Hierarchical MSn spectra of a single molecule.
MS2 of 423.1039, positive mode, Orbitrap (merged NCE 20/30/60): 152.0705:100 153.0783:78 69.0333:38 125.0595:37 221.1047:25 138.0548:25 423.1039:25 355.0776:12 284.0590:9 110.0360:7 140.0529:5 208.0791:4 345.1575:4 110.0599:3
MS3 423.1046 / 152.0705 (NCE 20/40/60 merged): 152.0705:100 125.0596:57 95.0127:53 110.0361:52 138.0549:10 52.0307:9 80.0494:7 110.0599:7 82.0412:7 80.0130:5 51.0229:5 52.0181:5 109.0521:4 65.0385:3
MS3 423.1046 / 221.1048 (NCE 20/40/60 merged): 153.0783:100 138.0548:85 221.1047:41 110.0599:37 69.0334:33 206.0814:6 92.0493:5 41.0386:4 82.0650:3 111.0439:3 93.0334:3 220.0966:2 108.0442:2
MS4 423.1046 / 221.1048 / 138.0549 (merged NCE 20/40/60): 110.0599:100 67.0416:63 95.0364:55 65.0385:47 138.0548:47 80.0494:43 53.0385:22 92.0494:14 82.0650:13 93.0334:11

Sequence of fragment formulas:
C19H23N2O5S2+, minus C11H13NO3S2 gives C8H10NO2+
Adduct: [M+H]+
Formula: C19H22N2O5S2
Smiles: COc1ccc(NS(=O)(=O)c2cc3c(s2)CCN(C(=O)C2CC2)C3)cc1OC
Name: 5-CYCLOPROPANECARBONYL-N-(3,4-DIMETHOXYPHENYL)-4H,5H,6H,7H-THIENO[3,2-C]PYRIDINE-2-SULFONAMIDE
